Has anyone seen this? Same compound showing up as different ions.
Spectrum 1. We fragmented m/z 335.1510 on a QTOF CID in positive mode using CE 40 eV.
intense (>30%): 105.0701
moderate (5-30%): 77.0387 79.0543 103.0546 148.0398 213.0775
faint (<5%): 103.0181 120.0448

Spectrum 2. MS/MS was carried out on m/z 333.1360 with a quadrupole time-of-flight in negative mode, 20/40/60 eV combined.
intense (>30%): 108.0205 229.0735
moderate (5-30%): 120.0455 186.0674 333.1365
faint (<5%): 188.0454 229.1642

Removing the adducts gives 334.1437 from 335.1510 as [M+H]+; 334.1433 from 333.1360 as [M-H]-.
Formula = C19H18N4O2
Fragments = from the [M-H]- precursor, 229.0735 C11H9N4O2-; 186.0674 C10H8N3O-; 120.0455 C7H6NO-; 108.0205 C4H2N3O-
Smiles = n1(CCc2ccccc2)nccc1NC(=O)c1ccc(C(N)=O)cc1
Name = N1-[1-(2-phenylethyl)-1H-pyrazol-5-yl]benzene-1,4-dicarboxamide
